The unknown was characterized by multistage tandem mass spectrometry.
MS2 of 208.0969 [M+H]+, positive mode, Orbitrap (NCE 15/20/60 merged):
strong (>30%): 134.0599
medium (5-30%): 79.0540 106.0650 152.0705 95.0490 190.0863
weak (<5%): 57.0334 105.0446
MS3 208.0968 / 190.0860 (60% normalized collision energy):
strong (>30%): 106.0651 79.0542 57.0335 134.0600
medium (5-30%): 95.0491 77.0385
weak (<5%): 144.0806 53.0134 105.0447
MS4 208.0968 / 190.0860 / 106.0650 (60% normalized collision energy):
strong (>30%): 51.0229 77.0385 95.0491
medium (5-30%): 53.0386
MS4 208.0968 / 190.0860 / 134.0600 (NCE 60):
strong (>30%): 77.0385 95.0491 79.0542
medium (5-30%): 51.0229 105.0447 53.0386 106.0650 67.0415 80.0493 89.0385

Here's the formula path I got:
C11H14NO3+, minus H2O gives C11H12NO2+, minus C4H4O2 gives C7H8N+
C11H14NO3+, minus H2O gives C11H12NO2+, minus C3H4O gives C8H8NO+
Q: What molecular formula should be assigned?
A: C11H13NO3
Q: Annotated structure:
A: CCC(=O)Nc1c(C)cccc1C(=O)O
